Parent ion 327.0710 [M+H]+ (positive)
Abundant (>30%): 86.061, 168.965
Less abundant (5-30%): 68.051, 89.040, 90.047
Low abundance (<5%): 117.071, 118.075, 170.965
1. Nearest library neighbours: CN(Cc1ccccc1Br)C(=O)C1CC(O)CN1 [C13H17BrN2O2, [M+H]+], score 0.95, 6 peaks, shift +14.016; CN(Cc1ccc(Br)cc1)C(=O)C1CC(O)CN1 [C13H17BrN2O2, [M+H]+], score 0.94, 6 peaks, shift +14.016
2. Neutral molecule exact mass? 326.0630
3. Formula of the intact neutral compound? C14H19BrN2O2
4. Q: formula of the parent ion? C14H20BrN2O2+
5. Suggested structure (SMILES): CC(Cc1ccccc1Br)NC(=O)C1CC(O)CN1
6. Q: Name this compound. (2R,4S)-N-[1-(2-bromophenyl)propan-2-yl]-4-hydroxypyrrolidine-2-carboxamide
7. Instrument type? Bruker timsTOF Pro 2
8. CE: 60 eV
9. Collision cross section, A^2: 166.3
